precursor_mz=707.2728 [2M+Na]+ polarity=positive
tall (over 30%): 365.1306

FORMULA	C14H17F3N6O
INSTRUMENT	Bruker timsTOF Pro 2
COLLISION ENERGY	20/40/60 eV combined
CCS	280.1
